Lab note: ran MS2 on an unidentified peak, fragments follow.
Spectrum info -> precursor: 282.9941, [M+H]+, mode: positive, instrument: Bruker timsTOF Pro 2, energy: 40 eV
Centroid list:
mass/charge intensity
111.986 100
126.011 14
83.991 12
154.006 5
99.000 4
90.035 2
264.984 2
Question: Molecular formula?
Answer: C11H7ClN2O3S
Question: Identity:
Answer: 3-chloro-5-(1,3-thiazole-4-amido)benzoic acid
Question: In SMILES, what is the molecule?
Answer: O=C(O)c1cc(Cl)cc(NC(=O)c2cscn2)c1
